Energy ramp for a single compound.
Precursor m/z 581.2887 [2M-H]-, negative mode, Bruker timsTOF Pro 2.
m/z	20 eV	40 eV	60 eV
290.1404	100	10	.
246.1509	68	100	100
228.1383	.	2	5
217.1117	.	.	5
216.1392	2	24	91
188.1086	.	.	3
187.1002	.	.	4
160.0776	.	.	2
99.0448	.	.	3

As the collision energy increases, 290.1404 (C16H20NO4-) gives way to 246.1509 (C15H20NO2-) as the dominant ion.
1. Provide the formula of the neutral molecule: C16H21NO4
2. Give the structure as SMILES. CCC(NC(=O)C1CCCOC1)(C(=O)O)c1ccccc1
3. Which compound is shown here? 2-[(oxan-3-yl)formamido]-2-phenylbutanoic acid
